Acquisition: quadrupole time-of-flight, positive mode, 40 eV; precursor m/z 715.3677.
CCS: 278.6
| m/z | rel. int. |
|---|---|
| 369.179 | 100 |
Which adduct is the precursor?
[2M+Na]+
Elemental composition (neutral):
C19H26N2O4
